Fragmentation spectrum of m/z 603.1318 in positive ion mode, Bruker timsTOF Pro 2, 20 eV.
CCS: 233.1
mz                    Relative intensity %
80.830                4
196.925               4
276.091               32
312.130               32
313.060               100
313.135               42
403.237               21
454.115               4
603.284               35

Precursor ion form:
[2M+Na]+
Predicted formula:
C12H13F3N2OS
Unsaturation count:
6
